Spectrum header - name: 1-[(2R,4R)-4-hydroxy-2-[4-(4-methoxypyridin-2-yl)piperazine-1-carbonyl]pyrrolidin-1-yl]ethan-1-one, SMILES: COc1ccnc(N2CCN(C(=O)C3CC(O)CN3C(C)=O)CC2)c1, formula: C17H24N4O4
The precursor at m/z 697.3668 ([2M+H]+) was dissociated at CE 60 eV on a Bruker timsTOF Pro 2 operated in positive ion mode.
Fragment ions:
86.0607 100 C4H8NO+
128.0714 40 C6H10NO2+
152.1174 13 C8H14N3+
307.1760 17 C15H23N4O3+
CCS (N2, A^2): 254.2
